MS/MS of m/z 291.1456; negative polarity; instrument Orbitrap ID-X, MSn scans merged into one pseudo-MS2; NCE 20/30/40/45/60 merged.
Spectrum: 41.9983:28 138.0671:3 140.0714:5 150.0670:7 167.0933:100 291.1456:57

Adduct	[M-H]-
Formula	C14H20N4O3
Smiles	O=C(C1CC2CCC1O2)N1CCC(c2n[nH]c(=O)[nH]2)CC1
